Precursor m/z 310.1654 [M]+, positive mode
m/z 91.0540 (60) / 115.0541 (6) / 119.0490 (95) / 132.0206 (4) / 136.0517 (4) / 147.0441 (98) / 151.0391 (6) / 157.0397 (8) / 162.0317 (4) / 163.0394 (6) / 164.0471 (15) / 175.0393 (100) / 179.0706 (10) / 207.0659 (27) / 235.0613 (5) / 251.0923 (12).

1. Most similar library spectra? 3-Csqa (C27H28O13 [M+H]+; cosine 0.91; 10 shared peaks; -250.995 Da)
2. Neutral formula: C16H24NO5+
3. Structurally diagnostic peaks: 163.0394 = caffeoyl acylium, 147.0441 = coumaroyl acylium, 91.0540 = benzyl/tropylium
4. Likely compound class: Phenylpropanoids and polyketides > Cinnamic acids and derivatives > Hydroxycinnamic acids and derivatives
5. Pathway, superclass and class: Shikimates and Phenylpropanoids > Phenylpropanoids (C6-C3) > Cinnamic acids and derivatives
6. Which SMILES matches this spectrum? COc1cc(C=CC(=O)OCC[N+](C)(C)C)cc(OC)c1O
7. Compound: sinapine iodide
8. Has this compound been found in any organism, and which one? Arabidopsis thaliana, Brassica napus, Isatis quadrialata, Brassica rapa, among others
9. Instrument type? Orbitrap ID-X
10. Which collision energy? 60% (normalized)
